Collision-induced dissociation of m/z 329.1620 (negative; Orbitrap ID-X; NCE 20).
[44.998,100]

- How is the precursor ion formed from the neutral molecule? [M+HCOO]-
- Candidate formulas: C16H20N4O (+0.3 ppm), C16H28S2 (+2.0 ppm), C8H24N6O3S (+2.6 ppm); 7 CHNOPSFCl formulas within 5 ppm
- Write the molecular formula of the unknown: C16H20N4O
- Canonical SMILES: C1CCCCC1CCn1c(CO)cc2cnc(C#N)nc21
- What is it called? 7-(2-cyclohexylethyl)-6-(hydroxymethyl)-7H-pyrrolo[2,3-d]pyrimidine-2-carbonitrile
